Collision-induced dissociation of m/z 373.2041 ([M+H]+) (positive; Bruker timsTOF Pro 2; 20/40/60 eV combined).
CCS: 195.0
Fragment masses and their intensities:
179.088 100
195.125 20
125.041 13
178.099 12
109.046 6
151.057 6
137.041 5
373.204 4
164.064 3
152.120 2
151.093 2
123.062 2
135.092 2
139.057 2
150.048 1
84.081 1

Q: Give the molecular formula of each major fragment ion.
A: 179.088 C11H12FO+; 151.057 C9H8FO+; 137.041 C8H6FO+; 125.041 C7H6FO+; 109.046 C7H6F+
Q: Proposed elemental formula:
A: C20H25FN4O2
Q: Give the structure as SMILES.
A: CC1(C)CC(NC(=O)N2CCC(c3cn[nH]c3)CC2)c2ccc(F)cc2O1
Q: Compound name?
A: N-(7-fluoro-2,2-dimethyl-3,4-dihydro-2H-1-benzopyran-4-yl)-4-(1H-pyrazol-4-yl)piperidine-1-carboxamide
